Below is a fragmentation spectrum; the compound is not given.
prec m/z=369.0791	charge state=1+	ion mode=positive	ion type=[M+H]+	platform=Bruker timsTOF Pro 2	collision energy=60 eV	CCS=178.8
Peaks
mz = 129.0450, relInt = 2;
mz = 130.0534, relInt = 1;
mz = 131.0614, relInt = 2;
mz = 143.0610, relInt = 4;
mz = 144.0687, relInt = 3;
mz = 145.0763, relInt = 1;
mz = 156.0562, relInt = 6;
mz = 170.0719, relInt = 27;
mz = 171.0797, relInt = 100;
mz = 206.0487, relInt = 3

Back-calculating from [M+H]+, 369.0791 - 1.0073 yields a neutral mass of 368.0718 Da.
formula_candidates=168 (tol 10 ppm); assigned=C15H17ClN4O3S; error=+2.3 ppm; rdbe=9
Fragments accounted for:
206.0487 C10H9ClN3+, loss of C5H9NO3S
170.0719 C10H8N3+, loss of C5H10ClNO3S
156.0562 C9H6N3+, loss of C6H12ClNO3S
The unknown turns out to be 3-chloro-6-(3,5-dimethyl-1H-pyrazol-1-yl)-N-(1,1-dioxo-1lambda6-thiolan-3-yl)pyridine-2-carboxamide; its formula is C15H17ClN4O3S and its SMILES is S1(=O)(=O)CCC(NC(=O)c2nc(-n3nc(C)cc3C)ccc2Cl)C1.
